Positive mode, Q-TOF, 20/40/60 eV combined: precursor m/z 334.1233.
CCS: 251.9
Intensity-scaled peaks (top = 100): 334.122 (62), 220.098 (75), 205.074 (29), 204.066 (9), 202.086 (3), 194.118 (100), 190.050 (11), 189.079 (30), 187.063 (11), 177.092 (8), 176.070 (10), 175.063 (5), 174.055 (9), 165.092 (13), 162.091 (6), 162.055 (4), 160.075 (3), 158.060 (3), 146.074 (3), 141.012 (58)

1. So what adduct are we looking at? [M+H]+
2. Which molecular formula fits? C16H19N3O3S
3. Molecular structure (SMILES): COc1cc2c(cc1OC)CN(C(=O)Nc1nc(C)cs1)CC2
4. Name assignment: 6,7-dimethoxy-N-(4-methyl-1,3-thiazol-2-yl)-1,2,3,4-tetrahydroisoquinoline-2-carboxamide
